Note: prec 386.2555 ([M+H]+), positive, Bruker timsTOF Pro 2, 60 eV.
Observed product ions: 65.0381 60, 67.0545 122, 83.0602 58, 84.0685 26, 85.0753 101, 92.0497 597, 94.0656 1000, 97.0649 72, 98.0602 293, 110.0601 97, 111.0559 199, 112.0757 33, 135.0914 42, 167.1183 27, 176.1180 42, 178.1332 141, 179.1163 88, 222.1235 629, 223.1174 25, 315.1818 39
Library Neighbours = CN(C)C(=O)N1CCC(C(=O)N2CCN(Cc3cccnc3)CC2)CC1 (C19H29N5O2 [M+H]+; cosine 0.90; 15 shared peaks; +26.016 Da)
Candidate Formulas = C21H31N5O2 (+1.2 ppm), C18H35N5O2S (-7.6 ppm), C13H32FN7O5 (+8.6 ppm), C18H32F5N3 (-8.9 ppm); 30 CHNOPSFCl formulas within 10 ppm
Formula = C21H31N5O2
Smiles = O=C(C1CCN(C(=O)N2CCCC2)CC1)N1CCN(Cc2cccnc2)CC1
Name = 1-[(pyridin-3-yl)methyl]-4-[1-(pyrrolidine-1-carbonyl)piperidine-4-carbonyl]piperazine
